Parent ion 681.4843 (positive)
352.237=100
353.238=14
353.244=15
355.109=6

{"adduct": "[2M+Na]+", "formula": "C20H31N3O", "instrument": "Bruker timsTOF Pro 2", "collision_energy": "40 eV", "ccs": "270.4"}
